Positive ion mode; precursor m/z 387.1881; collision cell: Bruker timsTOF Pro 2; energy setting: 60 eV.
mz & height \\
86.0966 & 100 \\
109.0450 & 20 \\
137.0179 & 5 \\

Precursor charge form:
[M+H-NH3]+
Which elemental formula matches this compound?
C22H27F2N3O2
Annotate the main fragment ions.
109.0450 C7H6F+, 86.0966 C5H12N+
Unsaturation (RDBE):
10
Annotated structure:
CC(C)(C)C(NC(=O)NC(Cc1ccccc1F)Cc1ccccc1F)C(N)=O
